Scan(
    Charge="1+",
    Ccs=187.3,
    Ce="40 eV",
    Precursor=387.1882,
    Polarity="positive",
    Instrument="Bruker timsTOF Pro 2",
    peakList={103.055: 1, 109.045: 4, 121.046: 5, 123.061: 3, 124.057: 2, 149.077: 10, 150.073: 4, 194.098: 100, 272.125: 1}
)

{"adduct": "[M+H]+", "formula": "C22H24F2N2O2", "rdbe": "11", "groups": "amide; tertiary amine; benzene ring; morpholine; aryl fluoride", "smiles": "O=C(NCC1(c2ccc(F)cc2)CC1)C(c1ccccc1F)N1CCOCC1"}
